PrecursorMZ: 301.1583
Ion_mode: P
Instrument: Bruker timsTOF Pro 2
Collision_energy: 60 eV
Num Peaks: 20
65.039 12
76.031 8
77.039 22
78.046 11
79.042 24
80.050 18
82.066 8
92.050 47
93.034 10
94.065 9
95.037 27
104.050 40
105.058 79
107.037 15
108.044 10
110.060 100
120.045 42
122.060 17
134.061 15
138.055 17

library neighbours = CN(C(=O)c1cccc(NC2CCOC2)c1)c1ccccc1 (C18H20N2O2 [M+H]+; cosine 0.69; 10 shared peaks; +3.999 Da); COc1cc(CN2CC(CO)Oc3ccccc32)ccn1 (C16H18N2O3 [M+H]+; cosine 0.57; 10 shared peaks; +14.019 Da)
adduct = [M+H]+
neutral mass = 300.1508
formula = C14H24N2O3S
diagnostic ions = 77.039 = phenyl
name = 4-[(2,2-dimethylpropyl)amino]-2-methoxy-N,N-dimethylbenzene-1-sulfonamide
smiles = COc1cc(NCC(C)(C)C)ccc1S(=O)(=O)N(C)C
